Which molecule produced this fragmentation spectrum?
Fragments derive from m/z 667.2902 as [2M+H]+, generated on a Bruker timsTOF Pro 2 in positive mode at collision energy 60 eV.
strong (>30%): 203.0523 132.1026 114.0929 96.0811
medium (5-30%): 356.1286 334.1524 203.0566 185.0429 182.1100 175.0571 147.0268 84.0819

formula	C18H23NO3S
smiles	O=C(CCCc1csc2ccccc12)N1CCCC(O)(CO)C1
name	4-(1-benzothiophen-3-yl)-1-[3-hydroxy-3-(hydroxymethyl)piperidin-1-yl]butan-1-one
